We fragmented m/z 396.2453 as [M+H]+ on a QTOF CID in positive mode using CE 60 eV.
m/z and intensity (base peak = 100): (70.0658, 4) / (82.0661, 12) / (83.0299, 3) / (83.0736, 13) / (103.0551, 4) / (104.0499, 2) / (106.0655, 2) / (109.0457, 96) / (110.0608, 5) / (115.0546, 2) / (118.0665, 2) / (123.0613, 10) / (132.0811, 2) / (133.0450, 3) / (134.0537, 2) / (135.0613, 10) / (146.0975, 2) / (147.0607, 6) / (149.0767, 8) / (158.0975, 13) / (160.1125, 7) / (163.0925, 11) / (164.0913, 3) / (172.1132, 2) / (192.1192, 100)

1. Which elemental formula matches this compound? C24H30FN3O
2. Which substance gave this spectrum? 2-{2-[(3-fluorophenyl)methyl]pyrrolidin-1-yl}-N-[(1-phenylpyrrolidin-3-yl)methyl]acetamide
3. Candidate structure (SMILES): O=C(CN1CCCC1Cc1cccc(F)c1)NCC1CCN(c2ccccc2)C1
